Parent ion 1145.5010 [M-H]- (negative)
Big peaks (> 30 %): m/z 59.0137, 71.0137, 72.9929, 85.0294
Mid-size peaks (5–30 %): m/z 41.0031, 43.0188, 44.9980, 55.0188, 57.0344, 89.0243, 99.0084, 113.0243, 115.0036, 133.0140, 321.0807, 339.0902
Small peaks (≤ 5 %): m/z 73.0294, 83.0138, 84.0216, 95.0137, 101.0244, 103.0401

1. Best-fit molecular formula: C54H82O26
2. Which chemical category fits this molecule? Lipids and lipid-like molecules > Prenol lipids > Terpene glycosides
3. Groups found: carboxylic acid, alcohol, glycoside
4. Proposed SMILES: CC1OC(OC2C(OC3C(OC4C(OC5CCC6(C)C(CCC7(C)C6CC=C6C8CC(C)(C(=O)O)CCC8(C)CCC67C)C5(C)CO)OC(C(=O)O)C(O)C4O)OC(C(=O)O)C(O)C3O)OC(C(=O)O)C(O)C2O)C(O)C(O)C1O
5. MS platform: Orbitrap ID-X, MSn scans merged into one pseudo-MS2
6. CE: merged NCE 20/40/45/60
